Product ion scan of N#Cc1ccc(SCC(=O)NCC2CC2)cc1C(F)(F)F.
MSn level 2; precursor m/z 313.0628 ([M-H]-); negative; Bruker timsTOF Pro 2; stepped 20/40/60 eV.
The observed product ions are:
peak_list = [(170.0211, 49, "C8H3F3N-"), (176.0003, 2), (193.9877, 3, "C9H2F2NS-"), (196.0044, 12), (201.9945, 6, "C8H3F3NS-"), (216.0097, 100, "C9H5F3NS-"), (241.9883, 2), (313.0598, 6, "C14H12F3N2OS-")]
Ion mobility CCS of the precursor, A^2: 176.9
